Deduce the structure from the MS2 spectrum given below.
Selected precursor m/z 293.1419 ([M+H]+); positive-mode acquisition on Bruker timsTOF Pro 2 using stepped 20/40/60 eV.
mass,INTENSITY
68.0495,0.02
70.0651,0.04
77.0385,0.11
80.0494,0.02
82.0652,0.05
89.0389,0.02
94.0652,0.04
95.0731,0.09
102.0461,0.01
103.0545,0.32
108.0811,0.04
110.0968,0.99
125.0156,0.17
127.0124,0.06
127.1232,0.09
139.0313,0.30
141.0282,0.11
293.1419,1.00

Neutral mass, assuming [M+H]+: 293.1419 - 1.0073 = 292.1346 Da.
25 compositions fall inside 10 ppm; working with C16H21ClN2O (+1.3 ppm; RDBE 7).
What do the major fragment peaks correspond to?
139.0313 C8H8Cl+, loss of C8H14N2O
127.1232 C7H15N2+, loss of C9H7ClO
125.0156 C7H6Cl+, loss of C9H16N2O; chlorobenzyl
110.0968 C7H12N+, loss of C9H10ClNO
103.0545 C8H7+, loss of C8H15ClN2O
95.0731 C6H9N+, loss of C10H13ClNO
77.0385 C6H5+, loss of C10H17ClN2O; phenyl
Fragment-to-structure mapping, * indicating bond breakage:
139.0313 *CCc1ccccc1Cl
127.1232 *NC1CCN(C2CC2)C1
125.0156 *Cc1ccccc1Cl
110.0968 *C1CCN(C2CC2)C1
On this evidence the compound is 3-(2-chlorophenyl)-N-(1-cyclopropylpyrrolidin-3-yl)propanamide (C16H21ClN2O), SMILES Clc1ccccc1CCC(=O)NC1CCN(C2CC2)C1.
